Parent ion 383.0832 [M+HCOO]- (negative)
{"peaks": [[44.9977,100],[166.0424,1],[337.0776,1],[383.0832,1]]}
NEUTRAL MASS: 338.0856
FORMULA: C16H19ClN2O2S
RDBE: 8
SMILES: COC(C)(CNC(=O)NCc1cccs1)c1cccc(Cl)c1
INSTRUMENT: Orbitrap ID-X, MSn scans merged into one pseudo-MS2
COLLISION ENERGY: NCE 15/20/40/60 merged
